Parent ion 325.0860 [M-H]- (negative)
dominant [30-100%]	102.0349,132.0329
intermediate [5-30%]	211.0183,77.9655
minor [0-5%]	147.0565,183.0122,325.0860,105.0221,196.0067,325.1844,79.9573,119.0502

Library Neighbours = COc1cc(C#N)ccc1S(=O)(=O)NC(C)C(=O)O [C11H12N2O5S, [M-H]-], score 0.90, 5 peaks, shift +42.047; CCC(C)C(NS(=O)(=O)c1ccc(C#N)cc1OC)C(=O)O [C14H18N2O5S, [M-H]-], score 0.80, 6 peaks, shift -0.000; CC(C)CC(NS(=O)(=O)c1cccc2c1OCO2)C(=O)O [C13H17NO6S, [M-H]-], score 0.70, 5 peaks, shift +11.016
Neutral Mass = 326.0936
Candidate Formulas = C9H16ClF5N4O (0.0 ppm), C14H18N2O5S (-1.1 ppm), C10H14F4N6S (-1.2 ppm), C9H17Cl2FN8 (-1.4 ppm), C13H16FN4O3P (-3.5 ppm); 37 CHNOPSFCl formulas within 5 ppm
Formula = C14H18N2O5S
Fragments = 211.0183 C8H7N2O3S-, 102.0349 C7H4N-, 77.9655 NO2S-
Smiles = c1(S(=O)(=O)NC(CC(C)C)C(=O)O)ccc(C#N)cc1OC
Name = (2S)-2-(4-cyano-2-methoxybenzenesulfonamido)-4-methylpentanoic acid
Instrument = Orbitrap ID-X, MSn scans merged into one pseudo-MS2
Collision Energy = merged NCE 20/40/45/60
